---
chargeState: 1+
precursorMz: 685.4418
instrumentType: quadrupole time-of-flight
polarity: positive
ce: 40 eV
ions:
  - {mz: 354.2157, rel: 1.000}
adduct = [2M+Na]+
neutral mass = 331.2260
formula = C19H29N3O2
fragments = 354.2157 C19H29N3NaO2+
